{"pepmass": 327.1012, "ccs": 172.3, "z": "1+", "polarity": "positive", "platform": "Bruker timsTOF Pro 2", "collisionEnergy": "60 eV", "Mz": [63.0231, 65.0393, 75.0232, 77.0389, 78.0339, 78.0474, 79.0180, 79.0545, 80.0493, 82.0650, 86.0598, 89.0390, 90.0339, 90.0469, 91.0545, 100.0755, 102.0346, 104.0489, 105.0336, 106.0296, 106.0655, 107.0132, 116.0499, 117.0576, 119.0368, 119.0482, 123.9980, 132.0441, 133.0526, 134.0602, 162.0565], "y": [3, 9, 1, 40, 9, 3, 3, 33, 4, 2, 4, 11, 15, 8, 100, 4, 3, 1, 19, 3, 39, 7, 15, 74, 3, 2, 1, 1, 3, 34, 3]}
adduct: [M+H]+
formula: C14H18N2O5S
rdbe: 7
groups: sulfonamide, carbamate, benzene ring, morpholine
smiles: CC1COCCN1S(=O)(=O)c1ccc(N2CCOC2=O)cc1
